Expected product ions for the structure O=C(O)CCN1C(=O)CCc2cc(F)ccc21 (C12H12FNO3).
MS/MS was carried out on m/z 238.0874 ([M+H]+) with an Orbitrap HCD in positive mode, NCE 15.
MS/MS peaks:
strong (>30%): 178.066 220.077
medium (5-30%): 55.018 166.066 238.087
weak (<5%): 150.071
